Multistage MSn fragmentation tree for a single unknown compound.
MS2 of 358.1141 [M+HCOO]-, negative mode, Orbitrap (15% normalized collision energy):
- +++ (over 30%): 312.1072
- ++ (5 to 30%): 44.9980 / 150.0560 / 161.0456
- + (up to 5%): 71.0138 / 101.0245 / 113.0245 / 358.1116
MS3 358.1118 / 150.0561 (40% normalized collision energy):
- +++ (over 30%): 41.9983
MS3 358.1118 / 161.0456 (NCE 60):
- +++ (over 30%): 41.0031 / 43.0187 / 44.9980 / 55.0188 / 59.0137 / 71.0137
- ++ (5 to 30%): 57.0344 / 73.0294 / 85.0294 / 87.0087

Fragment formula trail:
C15H20NO9-, minus C7H12O7 gives C8H8NO2-
C15H20NO9-, minus C9H11NO4 gives C6H9O5-
formula: C14H19NO7
smiles: NC(=O)C(OC1OC(CO)C(O)C(O)C1O)c1ccccc1
name: (2R)-2-phenyl-2-[(2S,3R,4S,5S,6R)-3,4,5-trihydroxy-6-(hydroxymethyl)oxan-2-yl]oxyacetamide
